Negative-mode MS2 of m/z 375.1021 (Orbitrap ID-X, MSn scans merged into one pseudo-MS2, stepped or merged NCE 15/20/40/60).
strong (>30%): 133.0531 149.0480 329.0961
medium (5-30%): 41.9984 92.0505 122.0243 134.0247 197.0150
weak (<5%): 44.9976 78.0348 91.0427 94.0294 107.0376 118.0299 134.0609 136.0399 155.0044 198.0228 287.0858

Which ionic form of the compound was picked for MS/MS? [M+HCOO]-. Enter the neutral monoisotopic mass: 330.1038. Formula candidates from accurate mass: C17H18N2O3S (+0.3 ppm), C15H20FO5P (+2.0 ppm), C10H21ClFN4O3P (+4.6 ppm); 38 CHNOPSFCl formulas within 5 ppm. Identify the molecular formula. C17H18N2O3S. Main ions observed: 329.0961 C17H17N2O3S-, 197.0150 C8H7NO3S-, 133.0531 C8H7NO-, 118.0299 C7H4NO-, 92.0505 C6H6N-, 91.0427 C6H5N-, 41.9984 CNO-. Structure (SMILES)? CC(=O)Nc1ccc(S(=O)(=O)N2CCc3ccccc3C2)cc1.
